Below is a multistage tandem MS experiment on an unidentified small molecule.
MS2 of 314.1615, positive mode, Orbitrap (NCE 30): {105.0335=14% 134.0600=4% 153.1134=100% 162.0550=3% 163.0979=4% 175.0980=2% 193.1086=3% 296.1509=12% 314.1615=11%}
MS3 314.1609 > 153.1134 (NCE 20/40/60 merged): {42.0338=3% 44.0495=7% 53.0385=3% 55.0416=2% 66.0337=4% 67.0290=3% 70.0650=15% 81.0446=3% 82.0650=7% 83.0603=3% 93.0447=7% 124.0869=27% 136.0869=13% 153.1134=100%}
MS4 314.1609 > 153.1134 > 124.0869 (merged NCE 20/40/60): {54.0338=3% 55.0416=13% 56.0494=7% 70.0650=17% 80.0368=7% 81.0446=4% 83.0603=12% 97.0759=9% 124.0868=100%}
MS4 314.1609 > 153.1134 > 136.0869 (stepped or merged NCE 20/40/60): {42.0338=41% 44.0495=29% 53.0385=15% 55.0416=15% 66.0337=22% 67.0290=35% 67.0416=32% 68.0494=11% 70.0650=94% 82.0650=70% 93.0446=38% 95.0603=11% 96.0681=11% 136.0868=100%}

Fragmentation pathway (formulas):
C16H20N5O2+ -(C9H7NO2)-> C7H13N4+ -(CH3N)-> C6H10N3+
C16H20N5O2+ -(C9H7NO2)-> C7H13N4+ -(H3N)-> C7H10N3+
adduct	[M+H]+
formula	C16H19N5O2
smiles	CN(C)c1ccnc(CNC(=O)CNC(=O)c2ccccc2)n1
